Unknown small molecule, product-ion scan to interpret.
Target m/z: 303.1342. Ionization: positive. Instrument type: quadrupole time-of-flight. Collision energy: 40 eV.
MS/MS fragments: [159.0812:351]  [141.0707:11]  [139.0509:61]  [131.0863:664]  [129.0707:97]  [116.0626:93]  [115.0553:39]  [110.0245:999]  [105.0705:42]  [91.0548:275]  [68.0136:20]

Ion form [M+H]+; neutral M computed as 303.1342 - 1.0073 = 302.1269.
Against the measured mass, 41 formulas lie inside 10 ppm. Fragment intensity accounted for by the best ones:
C16H18N2O4 +0.9 ppm, 100%
C10H19N6O3P +4.3 ppm, 100%
C9H15FN8O3 +6.0 ppm, 100%
C14H17F3N2O2 +9.0 ppm, 100%
Equal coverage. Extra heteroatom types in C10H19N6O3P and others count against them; C16H18N2O4 stands (+0.9 ppm, RDBE 9).
Here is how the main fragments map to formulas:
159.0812 C11H11O+, loss of C5H8N2O3
131.0863 C10H11+, loss of C6H8N2O4
129.0707 C10H9+, loss of C6H10N2O4
110.0245 C5H4NO2+, loss of C11H15NO2
91.0548 C7H7+, loss of C9H12N2O4; benzyl/tropylium
Our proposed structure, Cc1ccccc1CC(CNC(=O)c1ncoc1C)C(=O)O, matches the formula C16H18N2O4.
